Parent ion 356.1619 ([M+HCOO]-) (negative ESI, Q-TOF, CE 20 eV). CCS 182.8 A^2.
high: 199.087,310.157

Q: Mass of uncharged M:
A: 311.1634
Q: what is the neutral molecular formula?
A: C18H21N3O2
Q: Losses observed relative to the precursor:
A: CH2O2 (formic acid from the adduct) to 310.157
Q: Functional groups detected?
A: amide; aniline nitrogen; benzene ring; piperidine
Q: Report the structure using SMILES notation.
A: C(Nc1cccc2ccccc12)C(=O)N1CCCC(C(N)=O)C1
